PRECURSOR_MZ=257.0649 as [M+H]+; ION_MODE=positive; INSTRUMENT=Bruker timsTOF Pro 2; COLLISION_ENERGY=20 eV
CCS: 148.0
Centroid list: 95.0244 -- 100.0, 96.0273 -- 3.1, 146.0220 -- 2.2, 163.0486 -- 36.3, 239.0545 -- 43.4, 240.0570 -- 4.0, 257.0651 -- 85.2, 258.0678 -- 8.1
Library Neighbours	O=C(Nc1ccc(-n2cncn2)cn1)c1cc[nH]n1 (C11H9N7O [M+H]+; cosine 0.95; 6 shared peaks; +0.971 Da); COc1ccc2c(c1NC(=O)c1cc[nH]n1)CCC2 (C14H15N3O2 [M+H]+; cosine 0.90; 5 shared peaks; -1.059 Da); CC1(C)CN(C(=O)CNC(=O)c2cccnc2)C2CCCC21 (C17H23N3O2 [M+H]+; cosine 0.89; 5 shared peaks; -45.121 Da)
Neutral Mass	256.0572
Candidate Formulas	C10H7F3N4O (+1.7 ppm), C7H8F4N4O2 (-2.8 ppm), C9H11F3O5 (+6.9 ppm), C7H16N2O4S2 (+9.7 ppm); 26 CHNOPSFCl formulas within 10 ppm
Formula	C10H7F3N4O
Precursor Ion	C10H8F3N4O+
Smiles	c1cnc(NC(=O)c2cc[nH]n2)cc1C(F)(F)F
